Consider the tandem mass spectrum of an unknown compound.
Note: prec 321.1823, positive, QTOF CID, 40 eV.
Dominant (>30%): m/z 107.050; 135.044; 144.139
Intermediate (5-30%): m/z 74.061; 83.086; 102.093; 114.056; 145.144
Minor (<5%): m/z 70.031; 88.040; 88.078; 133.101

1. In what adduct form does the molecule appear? [M+H]+
2. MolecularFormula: C17H24N2O4
3. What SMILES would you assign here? CC(C)CC1COCCN1C(=O)NCc1ccc(C(=O)O)cc1
